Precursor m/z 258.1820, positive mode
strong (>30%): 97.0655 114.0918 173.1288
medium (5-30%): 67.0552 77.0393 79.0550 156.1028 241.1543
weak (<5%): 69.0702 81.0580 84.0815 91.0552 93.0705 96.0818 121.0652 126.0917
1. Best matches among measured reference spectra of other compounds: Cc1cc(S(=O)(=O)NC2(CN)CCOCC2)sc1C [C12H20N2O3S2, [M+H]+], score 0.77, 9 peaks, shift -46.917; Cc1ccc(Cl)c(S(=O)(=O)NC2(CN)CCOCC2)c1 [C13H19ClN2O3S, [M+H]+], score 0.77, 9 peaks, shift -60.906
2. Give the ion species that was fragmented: [M+H]+
3. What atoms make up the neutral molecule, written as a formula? C12H23N3O3
4. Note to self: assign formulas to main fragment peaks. 173.1288 C8H17N2O2+; 156.1028 C8H14NO2+; 114.0918 C6H12NO+; 97.0655 C6H9O+; 79.0550 C6H7+
5. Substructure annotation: amide, urea
6. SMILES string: CC(C)NC(=O)NC(CC(N)=O)C1CCOCC1
7. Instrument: Bruker timsTOF Pro 2
8. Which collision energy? stepped 20/40/60 eV
9. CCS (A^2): 162.0
